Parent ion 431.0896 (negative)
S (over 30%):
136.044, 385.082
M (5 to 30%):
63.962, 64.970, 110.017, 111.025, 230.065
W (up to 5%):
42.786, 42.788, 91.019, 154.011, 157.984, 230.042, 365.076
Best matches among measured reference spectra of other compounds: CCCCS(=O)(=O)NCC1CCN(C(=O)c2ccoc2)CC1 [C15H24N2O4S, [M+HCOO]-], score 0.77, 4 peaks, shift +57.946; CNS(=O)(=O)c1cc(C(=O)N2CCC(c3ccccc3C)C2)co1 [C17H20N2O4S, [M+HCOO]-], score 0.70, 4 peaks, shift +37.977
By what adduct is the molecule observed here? [M+HCOO]-
What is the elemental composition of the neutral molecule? C17H17F3N2O3S
Ion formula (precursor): C18H18F3N2O5S-
Q: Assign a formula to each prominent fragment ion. 385.082 C17H16F3N2O3S-; 136.044 C4H10NO2S-; 64.970 HO2S-
Total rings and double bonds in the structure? 9
Annotated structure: CCC(C)NS(=O)(=O)c1ccc(F)c(C(=O)Nc2ccc(F)c(F)c2)c1
MS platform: Orbitrap ID-X
Energy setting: NCE 15/20/60 merged
